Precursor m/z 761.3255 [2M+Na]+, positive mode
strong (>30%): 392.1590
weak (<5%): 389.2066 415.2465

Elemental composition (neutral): C20H23N3O4. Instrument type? Bruker timsTOF Pro 2. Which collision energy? 60 eV. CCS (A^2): 262.8.
